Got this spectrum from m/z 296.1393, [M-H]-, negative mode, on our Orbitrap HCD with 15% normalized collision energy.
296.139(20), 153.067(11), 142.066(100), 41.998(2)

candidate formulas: C10H16FN9O (+1.3 ppm), C10H24FN5S2 (+2.9 ppm), C11H24ClN3O4 (+3.5 ppm), C17H19N3O2 (-3.9 ppm); 12 CHNOPSFCl formulas within 5 ppm
formula: C17H19N3O2
fragments: 153.067 C7H9N2O2-, 142.066 C10H8N-
diagnostic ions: 41.998 = cyanate
rdbe: 10
smiles: O=C(NCC(=O)N1CCCC1)Nc1ccc2ccccc2c1
